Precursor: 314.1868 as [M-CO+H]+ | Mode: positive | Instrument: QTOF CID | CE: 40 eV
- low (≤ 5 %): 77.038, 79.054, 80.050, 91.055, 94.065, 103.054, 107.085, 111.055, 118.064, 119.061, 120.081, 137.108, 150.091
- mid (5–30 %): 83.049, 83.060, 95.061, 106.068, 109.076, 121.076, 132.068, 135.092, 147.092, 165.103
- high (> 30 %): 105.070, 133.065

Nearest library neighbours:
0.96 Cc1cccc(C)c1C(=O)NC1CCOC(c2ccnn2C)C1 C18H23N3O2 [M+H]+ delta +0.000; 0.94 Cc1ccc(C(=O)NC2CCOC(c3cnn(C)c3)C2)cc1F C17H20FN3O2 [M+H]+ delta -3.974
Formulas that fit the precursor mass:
C11H25ClFN7O2 (+0.6 ppm), C19H23N3O3 (+1.5 ppm), C7H20F5N9O (+9.8 ppm); 43 CHNOPSFCl formulas within 10 ppm
What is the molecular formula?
C19H23N3O3
Contained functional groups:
amide; methoxy; benzene ring; pyrazole
Report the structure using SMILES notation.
COc1ccc2c(c1)CCN(C(=O)c1c[nH]nc1C1CCOC1)CC2
